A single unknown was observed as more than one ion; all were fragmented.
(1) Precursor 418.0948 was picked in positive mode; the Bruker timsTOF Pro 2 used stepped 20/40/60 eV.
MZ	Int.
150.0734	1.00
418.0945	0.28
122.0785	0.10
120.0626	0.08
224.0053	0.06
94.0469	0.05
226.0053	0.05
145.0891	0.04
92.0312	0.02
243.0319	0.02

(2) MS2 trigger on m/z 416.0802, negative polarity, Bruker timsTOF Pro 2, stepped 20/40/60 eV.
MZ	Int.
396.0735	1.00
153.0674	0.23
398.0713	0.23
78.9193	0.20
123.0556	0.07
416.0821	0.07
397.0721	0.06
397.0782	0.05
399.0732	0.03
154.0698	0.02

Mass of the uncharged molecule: 417.0875 from 418.0948 as [M+H]+; 417.0875 from 416.0802 as [M-H]-.
1. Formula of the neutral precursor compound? C17H22BrF2N3O2
2. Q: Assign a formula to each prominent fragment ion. from the [M+H]+ precursor, 150.0734 C6H10F2NO+, 145.0891 C10H11N+, 122.0785 C5H10F2N+, 120.0626 C5H8F2N+, 94.0469 C3H6F2N+
3. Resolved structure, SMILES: N(C(=O)C1COCCN1CC(F)F)C1CCN(c2ccccc2Br)C1
